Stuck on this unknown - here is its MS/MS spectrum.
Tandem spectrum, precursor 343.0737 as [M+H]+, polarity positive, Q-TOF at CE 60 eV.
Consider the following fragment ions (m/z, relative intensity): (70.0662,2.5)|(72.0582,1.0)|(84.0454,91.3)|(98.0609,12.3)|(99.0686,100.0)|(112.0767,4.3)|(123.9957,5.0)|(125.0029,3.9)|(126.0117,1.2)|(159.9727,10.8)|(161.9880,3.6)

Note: [M+H]+ assumed; M = 343.0737 - 1.0073 = 342.0664 Da.
Accurate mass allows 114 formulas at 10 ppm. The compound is C14H16Cl2N4O2 (+4.1 ppm, 8 rings plus double bonds).
Key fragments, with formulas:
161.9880 C6H6Cl2N+, loss of C8H11N3O2
159.9727 C6H4Cl2N+, loss of C8H13N3O2
123.9957 C6H3ClN+, loss of C8H14ClN3O2
112.0767 C6H10NO+, loss of C8H7Cl2N3O
98.0609 C5H8NO+, loss of C9H9Cl2N3O
84.0454 C4H6NO+, loss of C10H11Cl2N3O
The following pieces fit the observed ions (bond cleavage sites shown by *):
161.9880 *Cc1ncc(Cl)cc1Cl
159.9727 *Cc1ncc(Cl)cc1Cl
112.0767 *CN1CCOC(C)C1*
98.0609 *C1C(C)OCCN1*
The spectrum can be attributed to (2R,3S)-4-[(3,5-dichloropyridin-2-yl)methyl]-2-methyl-3-(3-methyl-1,2,4-oxadiazol-5-yl)morpholine, C14H16Cl2N4O2, Cc1noc(C2C(C)OCCN2Cc2ncc(Cl)cc2Cl)n1.
